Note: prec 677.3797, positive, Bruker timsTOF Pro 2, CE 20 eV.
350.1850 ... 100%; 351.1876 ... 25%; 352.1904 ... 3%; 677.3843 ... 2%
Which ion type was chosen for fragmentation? [2M+Na]+. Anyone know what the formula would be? C19H25N3O2. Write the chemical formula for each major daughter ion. 350.1850 C19H25N3NaO2+.
